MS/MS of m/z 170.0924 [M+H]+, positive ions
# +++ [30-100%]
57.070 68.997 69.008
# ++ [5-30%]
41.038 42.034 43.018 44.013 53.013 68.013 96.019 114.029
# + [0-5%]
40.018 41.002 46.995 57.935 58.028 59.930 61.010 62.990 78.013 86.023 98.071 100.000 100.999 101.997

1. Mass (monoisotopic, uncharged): 169.0851
2. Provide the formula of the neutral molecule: C7H11N3O2
3. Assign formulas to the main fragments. 114.029 C3H4N3O2+, 96.019 C3H2N3O+, 57.070 C4H9+, 53.013 C2HN2+, 41.038 C3H5+
4. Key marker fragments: 57.070 = butyl cation
5. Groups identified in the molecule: carboxylic acid
6. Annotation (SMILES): CC(C)(C)n1cc(C(=O)O)nn1
7. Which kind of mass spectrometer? Orbitrap ID-X
8. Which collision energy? 60% (normalized)
